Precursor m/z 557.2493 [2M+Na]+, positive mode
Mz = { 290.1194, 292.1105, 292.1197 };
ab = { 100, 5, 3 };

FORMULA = C14H21NO2S
FRAGMENTS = 290.1194 C14H21NNaO2S+
RDBE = 5
INSTRUMENT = Bruker timsTOF Pro 2
COLLISION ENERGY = 40 eV
CCS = 235.1
